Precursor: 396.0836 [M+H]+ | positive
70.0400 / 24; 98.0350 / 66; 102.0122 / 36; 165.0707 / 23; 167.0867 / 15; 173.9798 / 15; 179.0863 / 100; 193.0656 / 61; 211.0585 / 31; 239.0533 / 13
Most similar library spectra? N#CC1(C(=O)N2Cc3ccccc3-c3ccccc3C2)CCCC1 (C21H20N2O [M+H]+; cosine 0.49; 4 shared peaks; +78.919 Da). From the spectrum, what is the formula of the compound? C20H17N3O2S2. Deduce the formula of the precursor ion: C20H18N3O2S2+. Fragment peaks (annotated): 239.0533 C15H11OS+; 211.0585 C14H11S+; 193.0656 C14H9O+; 179.0863 C14H11+; 173.9798 C4H4N3OS2+; 102.0122 C2H4N3S+. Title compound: N-(5-{[2-(9H-fluoren-2-yl)-2-oxoethyl]sulfanyl}-1,3,4-thiadiazol-2-yl)propanamide. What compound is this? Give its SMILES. CCC(=O)Nc1nnc(SCC(=O)c2ccc3c(c2)Cc2ccccc2-3)s1. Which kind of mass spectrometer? Orbitrap ID-X. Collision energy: NCE 60.
